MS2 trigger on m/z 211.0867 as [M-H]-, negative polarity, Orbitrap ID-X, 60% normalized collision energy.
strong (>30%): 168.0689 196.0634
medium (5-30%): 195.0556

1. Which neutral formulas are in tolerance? C8H12F4N2 (+1.5 ppm), C5H16N4O3S (-1.6 ppm), C6H9FN8 (+2.6 ppm), C13H12N2O (-4.7 ppm)
2. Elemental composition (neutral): C13H12N2O
3. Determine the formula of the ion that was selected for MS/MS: C13H11N2O-
4. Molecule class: Alkaloids and derivatives > Harmala alkaloids
5. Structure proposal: COc1ccc2c(c1)[nH]c1c(C)nccc12
6. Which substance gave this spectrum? Harmine
